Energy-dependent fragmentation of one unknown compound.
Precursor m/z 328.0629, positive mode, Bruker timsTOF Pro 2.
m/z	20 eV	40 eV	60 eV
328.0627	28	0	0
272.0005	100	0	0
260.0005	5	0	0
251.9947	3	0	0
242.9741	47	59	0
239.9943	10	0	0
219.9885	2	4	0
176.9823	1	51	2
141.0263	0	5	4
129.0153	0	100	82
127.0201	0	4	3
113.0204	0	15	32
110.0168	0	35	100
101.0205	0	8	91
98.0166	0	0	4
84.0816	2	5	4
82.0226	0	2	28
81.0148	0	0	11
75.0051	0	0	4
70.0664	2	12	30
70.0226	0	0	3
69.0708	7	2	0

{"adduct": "[M+H-H2O]+", "fragments": "272.0005 C8H6F4NO3S+; 242.9741 C7H3F4O3S+; 239.9943 C7H5F3NO3S+; 70.0664 C4H8N+", "formula": "C12H15F4NO4S", "smiles": "CCC(O)CCNS(=O)(=O)c1c(F)cccc1OC(F)(F)F", "name": "2-fluoro-N-(3-hydroxypentyl)-6-(trifluoromethoxy)benzene-1-sulfonamide"}
